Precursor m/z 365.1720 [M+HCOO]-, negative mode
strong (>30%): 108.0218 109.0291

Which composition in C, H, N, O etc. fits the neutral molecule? C17H24N2O4
What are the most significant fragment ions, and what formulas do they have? 109.0291 C6H5O2-; 108.0218 C6H4O2-
Structure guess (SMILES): CCOC1CC(NC(=O)NCCC2COc3ccccc3O2)C1
Name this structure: 1-[2-(2,3-dihydro-1,4-benzodioxin-2-yl)ethyl]-3-[(1r,3r)-3-ethoxycyclobutyl]urea
MS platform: Bruker timsTOF Pro 2
Collision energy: 60 eV
CCS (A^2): 196.2
